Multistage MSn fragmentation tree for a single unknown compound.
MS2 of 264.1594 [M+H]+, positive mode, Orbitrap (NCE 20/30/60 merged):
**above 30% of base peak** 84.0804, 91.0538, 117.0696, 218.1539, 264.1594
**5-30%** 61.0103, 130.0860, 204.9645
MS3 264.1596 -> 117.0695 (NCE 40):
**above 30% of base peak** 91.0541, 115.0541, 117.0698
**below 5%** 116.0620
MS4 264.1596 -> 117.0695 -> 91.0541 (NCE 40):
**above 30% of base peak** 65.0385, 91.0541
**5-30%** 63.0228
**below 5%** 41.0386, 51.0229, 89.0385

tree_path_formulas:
C15H22NO3+ -(C6H13NO3)-> C9H9+ -(C2H2)-> C7H7+
Assigned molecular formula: C15H21NO3. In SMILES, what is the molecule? O=C(O)C1(NC(CO)Cc2ccccc2)CCCC1.
